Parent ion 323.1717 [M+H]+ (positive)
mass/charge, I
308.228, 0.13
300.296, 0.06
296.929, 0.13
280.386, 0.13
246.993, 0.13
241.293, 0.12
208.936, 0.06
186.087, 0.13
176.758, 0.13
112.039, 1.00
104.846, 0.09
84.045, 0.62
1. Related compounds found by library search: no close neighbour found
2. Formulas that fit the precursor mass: C15H28ClFN2S (-0.5 ppm), C15H22N4O4 (+1.0 ppm), C12H23FN4O5 (-2.6 ppm), C15H23ClN6 (-8.8 ppm), C11H18N10O2 (+9.3 ppm); 28 CHNOPSFCl formulas within 10 ppm
3. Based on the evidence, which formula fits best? C15H22N4O4
4. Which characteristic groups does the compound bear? amide, imide, tertiary amine, piperazine
5. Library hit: 2-{4-[2-(2,5-dioxopyrrolidin-1-yl)acetyl]piperazin-1-yl}-N-(prop-2-en-1-yl)acetamide
6. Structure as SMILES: C=CCNC(=O)CN1CCN(C(=O)CN2C(=O)CCC2=O)CC1
7. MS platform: Bruker timsTOF Pro 2
8. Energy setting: 40 eV
9. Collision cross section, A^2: 190.2
